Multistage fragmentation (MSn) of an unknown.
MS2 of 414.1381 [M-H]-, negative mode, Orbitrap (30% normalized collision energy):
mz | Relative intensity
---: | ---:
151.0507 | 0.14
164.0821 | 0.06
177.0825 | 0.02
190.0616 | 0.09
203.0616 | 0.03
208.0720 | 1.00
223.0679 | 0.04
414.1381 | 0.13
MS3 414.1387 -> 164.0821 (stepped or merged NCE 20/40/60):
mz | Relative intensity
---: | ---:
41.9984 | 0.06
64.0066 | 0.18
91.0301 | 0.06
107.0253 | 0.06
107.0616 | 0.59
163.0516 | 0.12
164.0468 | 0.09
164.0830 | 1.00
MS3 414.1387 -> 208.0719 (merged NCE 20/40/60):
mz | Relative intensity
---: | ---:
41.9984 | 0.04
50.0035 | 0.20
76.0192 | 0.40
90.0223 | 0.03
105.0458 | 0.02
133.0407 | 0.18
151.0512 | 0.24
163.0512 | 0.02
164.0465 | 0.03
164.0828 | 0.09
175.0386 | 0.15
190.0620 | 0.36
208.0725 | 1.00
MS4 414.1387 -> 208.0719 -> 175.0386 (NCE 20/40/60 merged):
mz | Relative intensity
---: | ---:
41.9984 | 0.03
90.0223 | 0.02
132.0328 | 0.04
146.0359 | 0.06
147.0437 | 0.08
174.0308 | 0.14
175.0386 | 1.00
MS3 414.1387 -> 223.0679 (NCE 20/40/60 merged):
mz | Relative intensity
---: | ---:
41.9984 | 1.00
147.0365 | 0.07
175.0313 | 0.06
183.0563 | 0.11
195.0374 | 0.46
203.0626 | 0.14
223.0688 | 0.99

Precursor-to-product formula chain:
C20H18F2N5O3- -(C12H8F2N2O2)-> C8H10N3O-
Which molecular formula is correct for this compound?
C20H19F2N5O3
Inferred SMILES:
Cn1c(=O)c2cc(C(=O)NC3CCN(c4ccc(F)cc4F)C3)cnc2n(C)c1=O
